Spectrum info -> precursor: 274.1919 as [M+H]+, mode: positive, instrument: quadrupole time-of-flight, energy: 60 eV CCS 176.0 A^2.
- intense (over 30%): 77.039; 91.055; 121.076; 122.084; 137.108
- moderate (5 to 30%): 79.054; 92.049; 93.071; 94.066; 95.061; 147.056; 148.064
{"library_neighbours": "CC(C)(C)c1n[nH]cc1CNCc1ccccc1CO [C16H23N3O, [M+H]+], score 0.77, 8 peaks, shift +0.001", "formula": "C16H23N3O", "fragments": "147.056 C8H7N2O+, 137.108 C8H13N2+, 122.084 C7H10N2+, 121.076 C7H9N2+, 92.049 C6H6N+, 91.055 C7H7+, 79.054 C6H7+, 77.039 C6H5+", "groups": "amide, primary amine, pyridine", "smiles": "CC(C)c1ccc(NC(=O)C2CC3CC(N)C3C2)cn1"}
